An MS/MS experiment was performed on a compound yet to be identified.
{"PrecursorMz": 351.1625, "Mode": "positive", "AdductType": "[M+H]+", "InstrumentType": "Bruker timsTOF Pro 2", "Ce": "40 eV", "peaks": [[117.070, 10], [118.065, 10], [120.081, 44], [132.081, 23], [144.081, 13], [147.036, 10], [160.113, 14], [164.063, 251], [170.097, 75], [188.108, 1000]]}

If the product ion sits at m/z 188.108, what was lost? C8H6FN3
What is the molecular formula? C20H19FN4O
What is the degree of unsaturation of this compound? 13
What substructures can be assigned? lactam; benzene ring; pyrimidine; aryl fluoride
Suggested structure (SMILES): CC(Nc1ncnc2c(F)cccc12)c1ccc(N2CCCC2=O)cc1
Compound: 1-(4-{1-[(8-fluoroquinazolin-4-yl)amino]ethyl}phenyl)pyrrolidin-2-one
